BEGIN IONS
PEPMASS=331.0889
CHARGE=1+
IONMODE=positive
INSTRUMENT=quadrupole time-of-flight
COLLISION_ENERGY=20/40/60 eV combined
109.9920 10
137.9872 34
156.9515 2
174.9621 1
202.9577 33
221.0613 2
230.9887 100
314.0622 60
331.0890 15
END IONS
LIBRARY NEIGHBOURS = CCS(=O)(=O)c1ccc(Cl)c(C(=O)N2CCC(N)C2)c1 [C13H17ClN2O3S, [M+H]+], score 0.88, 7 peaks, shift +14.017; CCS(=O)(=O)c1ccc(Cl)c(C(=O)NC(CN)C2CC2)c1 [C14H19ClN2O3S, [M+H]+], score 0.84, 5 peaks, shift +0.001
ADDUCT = [M+H]+
CANDIDATE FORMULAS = C10H17F6O3P (-1.0 ppm), C22H15ClO (+1.5 ppm), C12H24ClO4PS (-1.6 ppm), C14H19ClN2O3S (+3.4 ppm); 85 CHNOPSFCl formulas within 10 ppm
FORMULA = C14H19ClN2O3S
SMILES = CCS(=O)(=O)c1ccc(Cl)c(C(=O)N2CCCC(N)C2)c1
